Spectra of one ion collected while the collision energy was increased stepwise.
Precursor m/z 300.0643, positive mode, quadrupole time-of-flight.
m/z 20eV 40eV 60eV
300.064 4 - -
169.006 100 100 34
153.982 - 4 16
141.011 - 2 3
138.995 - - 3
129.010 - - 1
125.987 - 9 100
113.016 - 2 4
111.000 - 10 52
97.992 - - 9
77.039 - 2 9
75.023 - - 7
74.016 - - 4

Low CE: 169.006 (C8H6ClO2+) most intense. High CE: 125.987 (C6H3ClO+) most intense.
Q: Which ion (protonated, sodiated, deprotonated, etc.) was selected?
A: [M+H]+
Q: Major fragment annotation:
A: 169.006 C8H6ClO2+; 153.982 C7H3ClO2+; 125.987 C6H3ClO+; 111.000 C6H4Cl+
Q: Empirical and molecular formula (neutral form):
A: C13H14ClNO5
Q: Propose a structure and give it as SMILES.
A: COc1cc(Cl)ccc1C(=O)N1CCOC(C(=O)O)C1
Q: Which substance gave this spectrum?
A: 4-(4-chloro-2-methoxybenzoyl)morpholine-2-carboxylic acid
